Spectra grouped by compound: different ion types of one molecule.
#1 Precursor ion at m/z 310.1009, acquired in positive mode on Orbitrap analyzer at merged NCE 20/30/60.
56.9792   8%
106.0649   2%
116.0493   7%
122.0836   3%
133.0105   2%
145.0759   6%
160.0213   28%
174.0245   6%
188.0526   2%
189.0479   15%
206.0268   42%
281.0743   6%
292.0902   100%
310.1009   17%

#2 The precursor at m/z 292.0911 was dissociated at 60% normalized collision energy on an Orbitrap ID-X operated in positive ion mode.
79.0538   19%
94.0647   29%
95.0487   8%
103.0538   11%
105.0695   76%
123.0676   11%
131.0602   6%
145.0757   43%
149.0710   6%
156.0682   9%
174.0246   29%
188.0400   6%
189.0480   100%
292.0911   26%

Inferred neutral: 327.1042 from 310.1009 as [M+H-H2O]+, 327.1050 from 292.0911 as [M+H-2H2O]+
Q: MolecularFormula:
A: C17H17N3O2S
Q: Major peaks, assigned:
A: from the [M+H-H2O]+ precursor, 292.0902 C17H14N3S+; 281.0743 C16H13N2OS+; 189.0479 C10H9N2S+; 174.0245 C9H6N2S+; 160.0213 C9H6NS+
Q: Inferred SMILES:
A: Cn1cccc1C(O)CNC(=O)c1csc(-c2ccccc2)n1
